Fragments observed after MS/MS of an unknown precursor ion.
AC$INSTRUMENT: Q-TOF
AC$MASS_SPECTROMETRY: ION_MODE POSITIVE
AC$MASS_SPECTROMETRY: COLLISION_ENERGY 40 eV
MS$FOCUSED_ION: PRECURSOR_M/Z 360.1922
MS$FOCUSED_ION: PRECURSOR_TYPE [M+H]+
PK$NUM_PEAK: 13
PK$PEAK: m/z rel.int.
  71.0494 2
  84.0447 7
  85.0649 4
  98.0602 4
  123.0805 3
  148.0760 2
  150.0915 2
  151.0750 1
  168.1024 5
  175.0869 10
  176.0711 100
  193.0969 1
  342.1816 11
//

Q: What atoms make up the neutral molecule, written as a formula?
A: C19H25N3O4
Q: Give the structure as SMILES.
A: O=C1CCC(NC(=O)c2cc3c([nH]c2=O)CCCC3)C(C2CCCO2)N1
